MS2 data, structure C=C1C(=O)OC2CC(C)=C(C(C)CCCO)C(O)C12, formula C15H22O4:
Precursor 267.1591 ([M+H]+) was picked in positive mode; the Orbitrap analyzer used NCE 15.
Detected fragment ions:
85.0648/34.3 C5H9O+
143.0857/11.6 C11H11+
161.0598/10.2 C10H9O2+
175.0757/27.6 C11H11O2+
185.1328/100.0 C14H17+
189.0913/21.9 C12H13O2+
195.1170/9.2 C15H15+
203.1432/39.5 C14H19O+
213.1278/17.8 C15H17O+
231.1383/60.3 C15H19O2+
249.1488/57.2 C15H21O3+
267.1585/12.4 C15H23O4+
